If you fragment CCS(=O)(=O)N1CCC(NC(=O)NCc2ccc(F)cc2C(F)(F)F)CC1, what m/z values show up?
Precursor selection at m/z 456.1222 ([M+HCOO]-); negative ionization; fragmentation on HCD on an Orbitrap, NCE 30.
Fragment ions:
above 30% of base peak: [44.9977,191.0852 [C7H15N2O2S-],217.0644]
5-30%: [235.0750,93.0010 [C2H5O2S-],410.1158 [C16H20F4N3O3S-],390.1095 [C16H19F3N3O3S-],289.0960,192.0434]
below 5%: [218.0228,41.9980 [CNO-],152.0308]
